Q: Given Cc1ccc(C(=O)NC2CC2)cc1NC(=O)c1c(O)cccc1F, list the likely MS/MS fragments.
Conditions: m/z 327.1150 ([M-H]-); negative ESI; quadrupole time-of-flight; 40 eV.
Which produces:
+++ above 30% of base peak:
111.025
++ 5-30%:
91.020,132.045,215.083
+ below 5%:
189.103
CCS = 180.3
